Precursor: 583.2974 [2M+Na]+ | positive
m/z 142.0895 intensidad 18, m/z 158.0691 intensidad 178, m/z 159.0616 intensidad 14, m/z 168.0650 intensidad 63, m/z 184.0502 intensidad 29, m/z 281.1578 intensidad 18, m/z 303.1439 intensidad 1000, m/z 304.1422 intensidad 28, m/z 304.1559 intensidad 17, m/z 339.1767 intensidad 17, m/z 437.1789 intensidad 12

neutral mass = 280.1535
formula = C13H20N4O3
fragments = 303.1439 C13H20N4NaO3+; 158.0691 C7H9N3Na+
groups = alcohol; urea
smiles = CC(CO)(CO)CNC(=O)Nc1ccc(C2CC2)nn1
instrument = Bruker timsTOF Pro 2
collision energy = stepped 20/40/60 eV
ccs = 254.6
